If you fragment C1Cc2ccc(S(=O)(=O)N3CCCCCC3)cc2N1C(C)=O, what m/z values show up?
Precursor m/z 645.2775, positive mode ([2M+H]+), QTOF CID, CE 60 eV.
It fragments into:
mz=70.0649; ab=7; label=C4H8N+ / mz=84.0808; ab=3; label=C5H10N+ / mz=98.0971; ab=78; label=C6H12N+ / mz=118.0659; ab=9; label=C8H8N+ / mz=160.0764; ab=100; label=C10H10NO+ / mz=208.0413; ab=3; label=C10H10NO2S+ / mz=224.0376; ab=23; label=C10H10NO3S+ / mz=323.1418; ab=42; label=C16H23N2O3S+
